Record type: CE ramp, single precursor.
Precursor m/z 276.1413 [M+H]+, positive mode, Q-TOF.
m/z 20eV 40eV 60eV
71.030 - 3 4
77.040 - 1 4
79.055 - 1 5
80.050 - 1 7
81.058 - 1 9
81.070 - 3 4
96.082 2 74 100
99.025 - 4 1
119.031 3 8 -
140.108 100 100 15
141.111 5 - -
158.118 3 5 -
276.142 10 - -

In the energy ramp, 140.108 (C8H14NO+) starts as the base peak and 96.082 (C6H10N+) ends as it.
Label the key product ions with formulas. 140.108 C8H14NO+, 96.082 C6H10N+. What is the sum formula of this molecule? C13H19F2NO3. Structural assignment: C1(C(=O)N2CCCC(CCC(=O)O)C2)C(C)C1(F)F.
